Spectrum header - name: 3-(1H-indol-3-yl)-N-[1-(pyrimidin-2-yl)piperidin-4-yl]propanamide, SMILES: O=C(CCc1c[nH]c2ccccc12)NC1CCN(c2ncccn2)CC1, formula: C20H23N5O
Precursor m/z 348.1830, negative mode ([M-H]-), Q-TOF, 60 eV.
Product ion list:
strong (>30%): 94.041 [C4H4N3-] 112.077 [C6H10NO-]
medium (5-30%): 71.050 93.045 [C5H5N2-] 144.081 [C10H10N-] 147.068 [C7H7N4-]
